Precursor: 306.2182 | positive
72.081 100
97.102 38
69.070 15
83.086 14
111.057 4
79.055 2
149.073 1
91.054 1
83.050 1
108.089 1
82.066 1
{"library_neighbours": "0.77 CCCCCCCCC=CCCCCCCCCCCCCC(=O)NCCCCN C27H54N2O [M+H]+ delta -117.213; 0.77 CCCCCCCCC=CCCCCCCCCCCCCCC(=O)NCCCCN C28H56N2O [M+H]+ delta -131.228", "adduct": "[M+H]+", "formula": "C17H27N3O2", "groups": "amide", "smiles": "CC(C)C(NC(=O)CC1CCCCC1)c1nc(C2CC2)no1", "instrument": "Bruker timsTOF Pro 2", "collision_energy": "60 eV", "ccs": "178.5"}
